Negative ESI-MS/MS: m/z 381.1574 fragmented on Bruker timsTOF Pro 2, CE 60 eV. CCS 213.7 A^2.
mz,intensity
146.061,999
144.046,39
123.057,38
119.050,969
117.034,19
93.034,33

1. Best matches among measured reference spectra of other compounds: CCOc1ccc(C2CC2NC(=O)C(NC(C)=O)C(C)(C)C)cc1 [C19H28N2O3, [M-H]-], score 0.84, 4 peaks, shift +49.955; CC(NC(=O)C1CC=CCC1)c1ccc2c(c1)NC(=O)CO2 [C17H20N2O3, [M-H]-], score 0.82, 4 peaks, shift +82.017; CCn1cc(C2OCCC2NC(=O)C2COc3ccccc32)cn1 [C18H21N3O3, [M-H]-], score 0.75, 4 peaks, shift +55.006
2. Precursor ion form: [M+HCOO]-
3. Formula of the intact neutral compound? C19H20N4O2
4. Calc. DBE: 12
5. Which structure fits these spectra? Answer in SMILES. O=C(NCc1cc2ccccc2o1)NC1CCN(c2ccccn2)C1
